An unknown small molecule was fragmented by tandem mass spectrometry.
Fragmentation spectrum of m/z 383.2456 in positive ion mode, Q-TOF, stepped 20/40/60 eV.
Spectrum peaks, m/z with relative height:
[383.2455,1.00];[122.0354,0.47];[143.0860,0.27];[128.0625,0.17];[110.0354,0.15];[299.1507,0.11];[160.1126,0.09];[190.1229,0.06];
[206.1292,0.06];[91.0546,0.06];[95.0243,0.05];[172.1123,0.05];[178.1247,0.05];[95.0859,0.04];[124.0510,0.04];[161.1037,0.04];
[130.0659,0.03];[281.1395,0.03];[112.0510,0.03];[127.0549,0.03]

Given [M+H]+, one obtains M = 383.2456 - 1.0073 = 382.2383 Da.
The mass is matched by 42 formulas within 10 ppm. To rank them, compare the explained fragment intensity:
C22H30N4O2 +3.8 ppm, 97%
C15H27FN10O +7.8 ppm, 95%
C19H31FN4O3 +0.8 ppm, 91%
C19H34N4O2S -5.0 ppm, 91%
C17H31ClN8 +6.0 ppm, 90%
Tied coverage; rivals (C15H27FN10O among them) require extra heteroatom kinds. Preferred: C22H30N4O2, +3.8 ppm, RDBE 10.
Annotated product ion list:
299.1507 C16H19N4O2+, loss of C6H12
190.1229 C12H16NO+, loss of C10H15N3O
160.1126 C11H14N+, loss of C11H17N3O2
143.0860 C11H11+, loss of C11H20N4O2
128.0625 C10H8+, loss of C12H23N4O2
122.0354 C5H4N3O+, loss of C17H27NO
110.0354 C4H4N3O+, loss of C18H27NO
Substructures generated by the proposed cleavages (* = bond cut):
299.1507 *CNc1c(C(=O)NCC2(c3ccccc3)CC(O)C2)cnn1*
190.1229 *C(=O)NCC1(c2ccccc2)CC(*)C1
160.1126 *NCC1(c2ccccc2)CC(*)C1
143.0860 *CC1(c2ccccc2)CC(*)C1
Assigned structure c1ccc(C2(CNC(=O)c3cnn4c3NCCC4C(C)(C)C)CC(O)C2)cc1; molecular formula C22H30N4O2.
